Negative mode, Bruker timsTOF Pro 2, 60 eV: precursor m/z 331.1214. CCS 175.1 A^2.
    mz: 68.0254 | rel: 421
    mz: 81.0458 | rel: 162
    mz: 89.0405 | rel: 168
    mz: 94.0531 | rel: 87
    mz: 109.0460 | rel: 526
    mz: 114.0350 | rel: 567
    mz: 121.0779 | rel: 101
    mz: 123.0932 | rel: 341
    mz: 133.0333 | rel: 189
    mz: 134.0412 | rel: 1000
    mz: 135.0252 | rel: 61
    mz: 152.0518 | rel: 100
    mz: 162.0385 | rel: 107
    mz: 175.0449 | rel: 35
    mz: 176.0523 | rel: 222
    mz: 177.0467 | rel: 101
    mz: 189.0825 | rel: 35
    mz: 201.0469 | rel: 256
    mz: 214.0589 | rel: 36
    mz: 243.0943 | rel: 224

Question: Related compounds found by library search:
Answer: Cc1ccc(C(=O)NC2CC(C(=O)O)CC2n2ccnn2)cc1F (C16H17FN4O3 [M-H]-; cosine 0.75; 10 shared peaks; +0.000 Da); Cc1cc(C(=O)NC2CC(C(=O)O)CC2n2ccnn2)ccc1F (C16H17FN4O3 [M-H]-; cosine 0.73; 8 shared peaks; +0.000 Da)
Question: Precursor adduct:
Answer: [M-H]-
Question: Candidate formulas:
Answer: C16H17FN4O3 (+0.6 ppm), C13H18F2N4O4 (-2.8 ppm), C10H18FN8O2P (+3.7 ppm), C12H13FN10O (+8.7 ppm); 65 CHNOPSFCl formulas within 10 ppm
Question: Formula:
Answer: C16H17FN4O3
Question: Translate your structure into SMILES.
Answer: Cc1cc(F)ccc1C(=O)NC1CC(C(=O)O)CC1n1ccnn1
